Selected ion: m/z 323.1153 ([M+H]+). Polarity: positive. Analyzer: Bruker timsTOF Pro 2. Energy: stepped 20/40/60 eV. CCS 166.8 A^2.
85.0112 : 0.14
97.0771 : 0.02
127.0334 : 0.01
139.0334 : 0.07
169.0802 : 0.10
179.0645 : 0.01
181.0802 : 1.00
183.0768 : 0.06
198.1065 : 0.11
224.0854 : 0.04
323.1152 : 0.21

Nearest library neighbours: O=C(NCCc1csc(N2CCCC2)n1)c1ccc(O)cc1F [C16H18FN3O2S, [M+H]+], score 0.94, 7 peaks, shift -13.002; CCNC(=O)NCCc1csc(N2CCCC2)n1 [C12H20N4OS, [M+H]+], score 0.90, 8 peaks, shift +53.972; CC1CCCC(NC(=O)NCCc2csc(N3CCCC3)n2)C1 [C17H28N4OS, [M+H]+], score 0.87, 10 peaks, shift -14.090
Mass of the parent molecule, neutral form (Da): 322.1075
What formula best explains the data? C12H17F3N4OS
Annotate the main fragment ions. 224.0854 C10H14N3OS+
Top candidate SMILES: O=C(NCCc1csc(N2CCCC2)n1)NCC(F)(F)F
